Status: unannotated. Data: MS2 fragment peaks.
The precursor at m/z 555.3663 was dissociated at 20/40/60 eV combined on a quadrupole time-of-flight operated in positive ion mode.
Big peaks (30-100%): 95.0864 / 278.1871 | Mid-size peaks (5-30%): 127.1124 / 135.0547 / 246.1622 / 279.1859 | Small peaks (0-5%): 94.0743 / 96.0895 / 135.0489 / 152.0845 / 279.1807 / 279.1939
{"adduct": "[2M+H]+", "formula": "C15H23N3O2", "smiles": "COC1(C)CC(NC(=O)c2n[nH]c3c2CCC3)C1(C)C"}
